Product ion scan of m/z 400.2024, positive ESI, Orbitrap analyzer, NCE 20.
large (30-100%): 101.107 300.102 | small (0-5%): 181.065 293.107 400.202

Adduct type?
[M+H]+
What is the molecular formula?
C25H25N3O2
Top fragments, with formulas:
300.102 C20H14NO2+; 101.107 C5H13N2+
Write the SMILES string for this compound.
CN1CCN(C(=O)c2ccccc2NC(=O)c2ccc(-c3ccccc3)cc2)CC1
